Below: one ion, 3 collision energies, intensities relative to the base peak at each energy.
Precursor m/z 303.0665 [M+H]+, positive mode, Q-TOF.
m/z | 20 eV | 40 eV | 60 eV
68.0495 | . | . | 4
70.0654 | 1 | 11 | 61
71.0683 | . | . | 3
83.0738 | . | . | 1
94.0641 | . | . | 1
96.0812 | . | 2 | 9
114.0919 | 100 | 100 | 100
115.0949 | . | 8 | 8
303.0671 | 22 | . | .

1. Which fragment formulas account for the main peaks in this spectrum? 114.0919 C6H12NO+; 70.0654 C4H8N+
2. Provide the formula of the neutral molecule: C13H16Cl2N2O2
3. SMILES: C1CCN(CCO)C1C(=O)Nc1cc(Cl)cc(Cl)c1
